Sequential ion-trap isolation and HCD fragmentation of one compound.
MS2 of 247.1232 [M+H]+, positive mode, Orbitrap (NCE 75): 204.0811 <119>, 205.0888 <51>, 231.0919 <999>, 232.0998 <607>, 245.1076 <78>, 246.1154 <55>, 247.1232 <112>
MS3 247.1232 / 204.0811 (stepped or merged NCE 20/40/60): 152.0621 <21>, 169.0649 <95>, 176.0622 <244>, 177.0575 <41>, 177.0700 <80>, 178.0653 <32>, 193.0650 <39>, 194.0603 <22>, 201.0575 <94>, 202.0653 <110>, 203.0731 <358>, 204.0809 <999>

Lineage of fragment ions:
C17H15N2+, minus C2H5N gives C15H10N+
FORMULA	C17H14N2
SMILES	Cc1c2ccncc2c(C)c2c1[nH]c1ccccc12
NAME	ellipticine
